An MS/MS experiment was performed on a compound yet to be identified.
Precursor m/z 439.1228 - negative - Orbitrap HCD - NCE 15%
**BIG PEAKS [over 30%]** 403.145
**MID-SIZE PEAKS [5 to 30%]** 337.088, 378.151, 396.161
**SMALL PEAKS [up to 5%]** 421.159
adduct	[M+Cl]-
neutral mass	404.1536
precursor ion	C24H21ClFN2O3-
neutral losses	ClH (hydrogen chloride) to 403.145
formula	C24H21FN2O3
groups	carboxylic acid, amide, nitrile, benzene ring, aryl fluoride
smiles	CC(C(=O)Nc1cc(C#N)ccc1CCCC(=O)O)c1ccc(F)c2ccccc12
name	ONO-AE3-208
